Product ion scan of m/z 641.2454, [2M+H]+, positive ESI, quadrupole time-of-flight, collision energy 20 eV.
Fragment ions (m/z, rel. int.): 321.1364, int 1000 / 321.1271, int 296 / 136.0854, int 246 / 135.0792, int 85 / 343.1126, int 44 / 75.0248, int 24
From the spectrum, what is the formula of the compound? C16H20N2O3S. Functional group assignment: methoxy; aniline nitrogen; sulfonamide; benzene ring. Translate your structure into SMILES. C(Nc1ccc(S(=O)(=O)NC)cc1)c1ccc(C)c(OC)c1. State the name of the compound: 4-{[(3-methoxy-4-methylphenyl)methyl]amino}-N-methylbenzene-1-sulfonamide.
